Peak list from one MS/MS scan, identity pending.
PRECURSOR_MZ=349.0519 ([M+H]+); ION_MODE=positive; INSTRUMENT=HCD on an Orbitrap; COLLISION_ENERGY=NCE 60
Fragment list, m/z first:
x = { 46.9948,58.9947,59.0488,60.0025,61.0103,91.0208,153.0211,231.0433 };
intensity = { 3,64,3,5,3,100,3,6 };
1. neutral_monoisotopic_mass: 348.0448
2. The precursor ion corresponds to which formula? C15H14ClN4O2S+
3. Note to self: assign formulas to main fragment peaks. 231.0433 C11H8ClN4+; 91.0208 C3H7OS+; 60.0025 C2H4S+; 59.0488 C3H7O+; 58.9947 C2H3S+
4. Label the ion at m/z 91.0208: C3H7OS+
5. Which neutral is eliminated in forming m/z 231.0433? C4H6O2S
6. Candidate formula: C15H13ClN4O2S
7. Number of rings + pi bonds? 11
8. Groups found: ester; methoxy; thioether; benzene ring; aryl chloride
9. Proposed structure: COC(=O)C(C)Sc1ccc2nnc(-c3ccc(Cl)cc3)n2n1
